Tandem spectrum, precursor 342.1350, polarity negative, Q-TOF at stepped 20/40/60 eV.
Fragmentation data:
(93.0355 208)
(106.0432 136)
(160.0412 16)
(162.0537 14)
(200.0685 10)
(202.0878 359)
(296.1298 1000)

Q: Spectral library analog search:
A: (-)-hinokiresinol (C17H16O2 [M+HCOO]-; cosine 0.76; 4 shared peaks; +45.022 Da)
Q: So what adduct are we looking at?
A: [M+HCOO]-
Q: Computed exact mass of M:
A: 297.1365
Q: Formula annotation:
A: C18H19NO3
Q: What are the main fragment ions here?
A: 296.1298 C18H18NO3-, 202.0878 C12H12NO2-, 106.0432 C7H6O-, 93.0355 C6H5O-
Q: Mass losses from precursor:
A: CH2O2 (formic acid from the adduct) to 296.1298
Q: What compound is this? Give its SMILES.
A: Cc1ccc(C(=O)N2CCC(Oc3ccccc3)C2)cc1O
